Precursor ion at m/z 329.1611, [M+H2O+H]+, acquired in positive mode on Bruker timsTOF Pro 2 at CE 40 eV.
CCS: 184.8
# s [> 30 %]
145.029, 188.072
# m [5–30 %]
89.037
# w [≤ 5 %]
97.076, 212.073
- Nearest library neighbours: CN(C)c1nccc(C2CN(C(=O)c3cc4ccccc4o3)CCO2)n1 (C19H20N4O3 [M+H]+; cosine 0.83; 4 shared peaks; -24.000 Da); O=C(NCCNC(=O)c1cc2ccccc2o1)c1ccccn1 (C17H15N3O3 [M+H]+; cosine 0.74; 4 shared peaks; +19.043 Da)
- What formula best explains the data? C17H18N4O2
- Calculated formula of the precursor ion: C17H21N4O3+
- For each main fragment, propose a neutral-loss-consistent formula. 188.072 C11H10NO2+, 145.029 C9H5O2+, 89.037 C7H5+
- Suggested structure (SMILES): o1cc(C(=O)N2CCNCC2c2cnn(C)c2)c2ccccc12
